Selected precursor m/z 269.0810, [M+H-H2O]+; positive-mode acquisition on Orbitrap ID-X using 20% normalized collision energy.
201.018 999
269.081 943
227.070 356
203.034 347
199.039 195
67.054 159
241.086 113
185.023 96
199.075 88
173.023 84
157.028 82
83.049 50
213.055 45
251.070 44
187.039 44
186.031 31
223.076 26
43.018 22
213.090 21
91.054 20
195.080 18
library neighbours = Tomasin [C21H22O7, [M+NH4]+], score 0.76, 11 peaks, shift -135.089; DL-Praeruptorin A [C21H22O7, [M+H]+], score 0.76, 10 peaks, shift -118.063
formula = C16H14O5
fragments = 241.086 C15H13O3+, 227.070 C14H11O3+, 203.034 C11H7O4+, 201.018 C11H5O4+, 199.039 C12H7O3+, 185.023 C11H5O3+, 173.023 C10H5O3+, 67.054 C5H7+
class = Coumarins and derivatives / Furanocoumarins
name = Heraclenin
smiles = CC1(C)OC1COc1c2occc2cc2ccc(=O)oc12
reported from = Prangos uloptera, Ammi majus, Stauranthus perforatus and 15 more
